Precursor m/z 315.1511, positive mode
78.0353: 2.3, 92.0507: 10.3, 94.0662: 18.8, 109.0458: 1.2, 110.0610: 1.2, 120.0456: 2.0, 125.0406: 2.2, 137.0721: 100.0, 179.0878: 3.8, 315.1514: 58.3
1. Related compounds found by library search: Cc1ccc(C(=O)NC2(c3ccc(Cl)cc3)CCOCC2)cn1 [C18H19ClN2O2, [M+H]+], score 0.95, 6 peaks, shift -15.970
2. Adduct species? [M+H]+
3. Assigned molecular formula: C18H19FN2O2
4. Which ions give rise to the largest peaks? 179.0878 C11H12FO+
5. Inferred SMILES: Cc1cncc(C(=O)NC2CC(C)(C)Oc3cc(F)ccc32)c1
6. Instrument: Bruker timsTOF Pro 2
7. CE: 20/40/60 eV combined
8. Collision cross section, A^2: 186.0
